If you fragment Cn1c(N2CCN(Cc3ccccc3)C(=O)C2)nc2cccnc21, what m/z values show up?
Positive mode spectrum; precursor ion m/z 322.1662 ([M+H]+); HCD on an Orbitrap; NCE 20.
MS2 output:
322.166 100 C18H20N5O+
189.077 5 C9H9N4O+
134.096 10 C9H12N+
91.054 10 C7H7+
